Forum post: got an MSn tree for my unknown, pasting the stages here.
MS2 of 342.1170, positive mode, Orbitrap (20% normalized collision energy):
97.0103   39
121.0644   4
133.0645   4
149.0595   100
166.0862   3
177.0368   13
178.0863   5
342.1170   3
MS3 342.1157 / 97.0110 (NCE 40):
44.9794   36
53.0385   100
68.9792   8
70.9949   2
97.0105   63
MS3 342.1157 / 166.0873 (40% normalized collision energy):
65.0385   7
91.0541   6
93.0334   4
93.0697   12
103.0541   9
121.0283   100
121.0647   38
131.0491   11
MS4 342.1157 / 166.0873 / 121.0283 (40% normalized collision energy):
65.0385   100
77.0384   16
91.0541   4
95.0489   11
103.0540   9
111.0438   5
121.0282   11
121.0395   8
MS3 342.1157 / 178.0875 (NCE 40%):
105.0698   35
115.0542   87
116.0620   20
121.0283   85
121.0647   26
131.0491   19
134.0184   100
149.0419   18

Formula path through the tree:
C19H20NO3S+, minus C14H15NO3 gives C5H5S+
C19H20NO3S+, minus C10H8OS gives C9H12NO2+, minus C2H7N gives C7H5O2+
C19H20NO3S+, minus C9H8OS gives C10H12NO2+
{"adduct": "[M+H]+", "formula": "C19H19NO3S", "smiles": "CCOc1ccccc1C(=O)N(Cc1ccoc1)Cc1cccs1"}
